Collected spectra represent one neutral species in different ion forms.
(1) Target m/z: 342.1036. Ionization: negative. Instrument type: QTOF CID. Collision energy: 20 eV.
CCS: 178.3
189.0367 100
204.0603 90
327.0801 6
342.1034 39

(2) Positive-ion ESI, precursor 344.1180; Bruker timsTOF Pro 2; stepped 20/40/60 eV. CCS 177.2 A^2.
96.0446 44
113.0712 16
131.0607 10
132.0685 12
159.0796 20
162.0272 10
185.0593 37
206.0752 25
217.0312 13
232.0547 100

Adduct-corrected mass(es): 343.1109 from 342.1036 as [M-H]-, 343.1107 from 344.1180 as [M+H]+.
Top-ranked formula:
C16H17N5O2S
Annotate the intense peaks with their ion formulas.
from the [M+H]+ precursor, 232.0547 C11H10N3OS+, 206.0752 C10H12N3S+, 113.0712 C5H9N2O+, 96.0446 C5H6NO+
Top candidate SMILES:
c1cccc(-n2ncc(SC)c2NC(=O)NCc2ncoc2C)c1
